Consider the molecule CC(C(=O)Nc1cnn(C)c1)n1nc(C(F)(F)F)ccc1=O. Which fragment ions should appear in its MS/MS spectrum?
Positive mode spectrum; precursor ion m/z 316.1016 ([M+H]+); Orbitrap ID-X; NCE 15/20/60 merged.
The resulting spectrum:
# ProductMz, rel_int, label
98.071, 0.28, C4H8N3+
124.087, 0.06, C6H10N3+
150.016, 0.03, 
165.027, 0.49, C5H4F3N2O+
171.036, 0.02, C7H5F2N2O+
191.042, 0.77, C7H6F3N2O+
219.038, 1.00, C8H6F3N2O2+
316.102, 0.09, C12H13F3N5O2+
